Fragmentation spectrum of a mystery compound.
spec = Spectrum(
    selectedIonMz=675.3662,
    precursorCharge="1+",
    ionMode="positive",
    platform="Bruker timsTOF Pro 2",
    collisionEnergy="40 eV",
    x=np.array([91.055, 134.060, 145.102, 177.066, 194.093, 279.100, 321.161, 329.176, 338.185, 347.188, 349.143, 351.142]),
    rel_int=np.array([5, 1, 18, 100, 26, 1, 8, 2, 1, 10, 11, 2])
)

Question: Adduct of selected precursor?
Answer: [2M+H]+
Question: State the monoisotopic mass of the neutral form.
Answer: 337.1790
Question: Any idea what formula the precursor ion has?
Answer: C40H47N6O4+
Question: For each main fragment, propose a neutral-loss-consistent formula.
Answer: 194.093 C9H12N3O2+; 177.066 C9H9N2O2+; 145.102 C11H13+
Question: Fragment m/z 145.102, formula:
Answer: C11H13+
Question: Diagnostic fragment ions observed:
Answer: 91.055 = benzyl/tropylium
Question: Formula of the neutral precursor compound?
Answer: C20H23N3O2
Question: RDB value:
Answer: 11
Question: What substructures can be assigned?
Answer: amide, urea, benzene ring
Question: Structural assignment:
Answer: NC(=O)c1cccc(CNC(=O)NC(c2ccccc2)C2CCC2)c1
Question: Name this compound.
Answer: 3-[({[cyclobutyl(phenyl)methyl]carbamoyl}amino)methyl]benzamide
